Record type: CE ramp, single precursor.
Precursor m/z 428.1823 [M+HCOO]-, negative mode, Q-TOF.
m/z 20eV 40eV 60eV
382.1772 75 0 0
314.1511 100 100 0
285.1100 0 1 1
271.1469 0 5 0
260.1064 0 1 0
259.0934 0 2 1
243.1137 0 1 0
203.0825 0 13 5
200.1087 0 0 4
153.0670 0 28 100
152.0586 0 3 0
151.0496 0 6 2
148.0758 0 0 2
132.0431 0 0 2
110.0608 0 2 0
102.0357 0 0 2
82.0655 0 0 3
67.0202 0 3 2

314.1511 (C17H20N3O3-) dominates at low energy and 153.0670 (C7H9N2O2-) at high energy.
formula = C21H25N3O4
smiles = c1ccc(CNC(=O)C2CCCCN2C(=O)c2ccco2)cc1C(=O)NCC
